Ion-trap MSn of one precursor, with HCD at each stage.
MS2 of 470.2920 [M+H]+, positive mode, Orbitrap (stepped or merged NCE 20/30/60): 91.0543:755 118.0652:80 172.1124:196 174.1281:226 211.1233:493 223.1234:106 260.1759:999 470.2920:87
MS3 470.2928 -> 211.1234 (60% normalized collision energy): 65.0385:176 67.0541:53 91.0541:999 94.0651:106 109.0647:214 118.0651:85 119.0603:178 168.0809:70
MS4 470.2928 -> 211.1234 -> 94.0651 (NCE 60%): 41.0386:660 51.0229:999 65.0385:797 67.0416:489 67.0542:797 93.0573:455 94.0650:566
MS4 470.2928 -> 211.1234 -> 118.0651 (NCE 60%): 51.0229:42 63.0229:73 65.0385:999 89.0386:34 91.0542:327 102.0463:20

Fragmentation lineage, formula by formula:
C29H36N5O+ -(C15H21N3O)-> C14H15N2+ -(C8H7N)-> C6H8N+
C29H36N5O+ -(C15H21N3O)-> C14H15N2+ -(C6H7N)-> C8H8N+
Formula: C29H35N5O
Smiles: C(c1ccccc1)N1CCC(NC(=O)CN2CC=C(c3cnn(-c4ccc(C)cc4)c3)CC2)CC1
Name: N-(1-BENZYLPIPERIDIN-4-YL)-2-{4-[1-(4-METHYLPHENYL)-1H-PYRAZOL-4-YL]-1,2,3,6-TETRAHYDROPYRIDIN-1-YL}ACETAMIDE
